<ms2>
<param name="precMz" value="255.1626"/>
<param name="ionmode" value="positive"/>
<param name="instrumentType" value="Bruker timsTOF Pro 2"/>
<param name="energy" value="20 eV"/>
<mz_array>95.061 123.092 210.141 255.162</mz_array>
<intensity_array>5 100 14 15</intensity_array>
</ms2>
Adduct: [M+H]+
Formula: C12H19FN4O
Fragments: 210.141 C11H17FN3+
Smiles: CCn1cc(CCN2CC(F)CC2C(N)=O)cn1
Name: (2S,4R)-1-[2-(1-ethyl-1H-pyrazol-4-yl)ethyl]-4-fluoropyrrolidine-2-carboxamide
